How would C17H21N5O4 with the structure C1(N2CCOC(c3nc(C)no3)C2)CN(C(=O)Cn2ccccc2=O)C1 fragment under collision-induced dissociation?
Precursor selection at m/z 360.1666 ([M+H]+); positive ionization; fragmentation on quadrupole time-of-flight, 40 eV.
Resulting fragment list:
mz:
225.136,196.108,182.093,170.093,136.040,108.045,80.050,78.034
Intensity:
22,49,82,27,999,608,181,22
Ion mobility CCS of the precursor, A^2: 169.6
